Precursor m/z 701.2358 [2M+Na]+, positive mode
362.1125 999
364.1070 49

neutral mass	339.1228
formula	C13H20F3N3O2S
rdbe	4
instrument	Bruker timsTOF Pro 2
collision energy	20 eV
ccs	240.4
